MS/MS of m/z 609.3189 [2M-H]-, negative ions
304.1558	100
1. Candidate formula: C17H23NO4
2. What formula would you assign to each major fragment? 304.1558 C17H22NO4-
3. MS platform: Bruker timsTOF Pro 2
4. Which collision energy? 20 eV
5. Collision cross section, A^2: 243.3
